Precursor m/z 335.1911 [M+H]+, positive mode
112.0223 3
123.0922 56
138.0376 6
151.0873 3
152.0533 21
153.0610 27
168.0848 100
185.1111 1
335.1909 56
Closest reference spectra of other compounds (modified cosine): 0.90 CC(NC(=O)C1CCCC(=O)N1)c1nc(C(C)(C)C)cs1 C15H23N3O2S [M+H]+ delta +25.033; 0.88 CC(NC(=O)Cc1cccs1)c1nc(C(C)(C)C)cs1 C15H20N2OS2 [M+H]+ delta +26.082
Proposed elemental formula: C17H26N4OS
Annotated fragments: 168.0848 C9H14NS+; 153.0610 C8H11NS+; 123.0922 C7H11N2+
Predicted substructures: amide, pyrazole, thiazole
Name: N-[1-(4-tert-butyl-1,3-thiazol-2-yl)ethyl]-2-(1,3,5-trimethyl-1H-pyrazol-4-yl)acetamide
Deduced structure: c1(C)c(CC(=O)NC(C)c2nc(C(C)(C)C)cs2)c(C)nn1C
MS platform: Bruker timsTOF Pro 2
CE: 20/40/60 eV combined
